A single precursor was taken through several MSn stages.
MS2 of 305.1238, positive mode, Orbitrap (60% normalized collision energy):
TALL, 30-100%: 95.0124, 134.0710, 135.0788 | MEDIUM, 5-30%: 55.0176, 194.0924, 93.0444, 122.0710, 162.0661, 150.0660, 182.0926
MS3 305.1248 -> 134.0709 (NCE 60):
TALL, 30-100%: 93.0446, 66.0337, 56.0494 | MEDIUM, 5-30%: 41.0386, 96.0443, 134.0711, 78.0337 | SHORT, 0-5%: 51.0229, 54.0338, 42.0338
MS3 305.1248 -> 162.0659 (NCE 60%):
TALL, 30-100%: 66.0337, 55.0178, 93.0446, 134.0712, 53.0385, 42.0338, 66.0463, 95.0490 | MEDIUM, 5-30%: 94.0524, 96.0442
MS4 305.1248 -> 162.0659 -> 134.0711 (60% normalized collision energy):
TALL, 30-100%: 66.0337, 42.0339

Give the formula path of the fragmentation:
C14H17N4O4+ -(C7H9NO4)-> C7H8N3+
C14H17N4O4+ -(C6H9NO3)-> C8H8N3O+ -(CO)-> C7H8N3+
ADDUCT: [M+H]+
FORMULA: C14H16N4O4
SMILES: COC(=O)C1CCc2nnc(CNC(=O)c3ccco3)n2C1
